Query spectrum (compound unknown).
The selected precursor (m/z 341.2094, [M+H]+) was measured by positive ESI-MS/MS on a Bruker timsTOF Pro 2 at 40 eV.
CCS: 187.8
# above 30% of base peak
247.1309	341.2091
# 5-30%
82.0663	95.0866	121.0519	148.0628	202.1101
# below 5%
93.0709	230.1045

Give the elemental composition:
C18H24N6O
Which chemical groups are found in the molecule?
amide; aniline nitrogen; piperidine
Which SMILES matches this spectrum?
O=C(NC(C1CC1)C1CC1)C1CCN(c2ccc3nncn3n2)CC1
